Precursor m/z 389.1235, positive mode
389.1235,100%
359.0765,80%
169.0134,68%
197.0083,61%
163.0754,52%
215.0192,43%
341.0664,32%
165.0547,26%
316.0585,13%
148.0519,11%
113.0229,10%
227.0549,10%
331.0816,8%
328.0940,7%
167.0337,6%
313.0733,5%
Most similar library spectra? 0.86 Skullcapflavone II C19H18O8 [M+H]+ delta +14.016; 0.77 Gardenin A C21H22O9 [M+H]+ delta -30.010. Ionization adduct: [M+H]+. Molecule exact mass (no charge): 388.1158. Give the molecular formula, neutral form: C20H20O8. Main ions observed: 359.0765 C18H15O8+, 341.0664 C18H13O7+, 331.0816 C17H15O7+. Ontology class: Flavonoids / O-methylated flavonoids. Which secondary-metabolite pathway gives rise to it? Shikimates and Phenylpropanoids; Flavonoids; Flavones. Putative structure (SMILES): COc1ccc(-c2cc(=O)c3c(O)c(OC)c(OC)c(OC)c3o2)cc1OC. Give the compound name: Demethylnobiletin. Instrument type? Orbitrap ID-X. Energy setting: stepped or merged NCE 20/45/60.
